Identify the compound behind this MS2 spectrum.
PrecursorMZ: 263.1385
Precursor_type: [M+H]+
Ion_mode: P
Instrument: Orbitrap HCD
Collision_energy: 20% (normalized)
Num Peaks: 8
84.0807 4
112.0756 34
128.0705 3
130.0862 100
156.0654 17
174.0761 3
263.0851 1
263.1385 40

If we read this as [M+H]+, the neutral should be 263.1385 - 1.0073 = 262.1312 Da.
Filtering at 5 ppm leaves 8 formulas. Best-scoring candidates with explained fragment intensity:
C8H19N6O2P +2.0 ppm, 88%
C14H18N2O3 -2.0 ppm, 98%
C7H15FN8O2 +3.9 ppm, 88%
C14H18N2O3 explains the most fragment signal, so it is taken as the formula (-2.0 ppm, 7 rings plus double bonds).
Peak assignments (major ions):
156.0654 C7H10NO3+, loss of C7H9N
130.0862 C6H12NO2+, loss of C8H7NO
128.0705 C6H10NO2+, loss of C8H9NO
112.0756 C6H10NO+, loss of C8H9NO2
84.0807 C5H10N+, loss of C9H9NO3; tetrahydropyridinium (piperidine type)
Identity: 1-[(3-methylphenyl)carbamoyl]piperidine-4-carboxylic acid, C14H18N2O3, structure Cc1cccc(NC(=O)N2CCC(C(=O)O)CC2)c1.
